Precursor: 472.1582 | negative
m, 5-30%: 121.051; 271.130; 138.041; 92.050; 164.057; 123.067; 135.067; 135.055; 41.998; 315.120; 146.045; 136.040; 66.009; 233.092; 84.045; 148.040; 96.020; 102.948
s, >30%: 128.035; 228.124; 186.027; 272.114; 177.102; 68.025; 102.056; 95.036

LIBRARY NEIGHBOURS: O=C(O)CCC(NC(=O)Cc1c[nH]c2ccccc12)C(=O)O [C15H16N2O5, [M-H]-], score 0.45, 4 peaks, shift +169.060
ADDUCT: [M-H]-
CANDIDATE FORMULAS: C20H23N7O7 (-0.9 ppm), C17H32FN3O7S2 (-2.3 ppm), C15H33Cl2N9S2 (-4.8 ppm); 131 CHNOPSFCl formulas within 5 ppm
FORMULA: C20H23N7O7
FRAGMENTS: 128.035 C5H6NO3-; 102.056 C4H8NO2-; 95.036 C3H3N4-
CLASS: Pterins and derivatives
NP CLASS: Alkaloids / Pseudoalkaloids / pteridine alkaloids
NAME: Calcium levofolinate
SMILES: Nc1nc(=O)c2c([nH]1)NCC(CNc1ccc(C(=O)NC(CCC(=O)O)C(=O)O)cc1)N2C=O
INSTRUMENT: Orbitrap ID-X
COLLISION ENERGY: 60% (normalized)
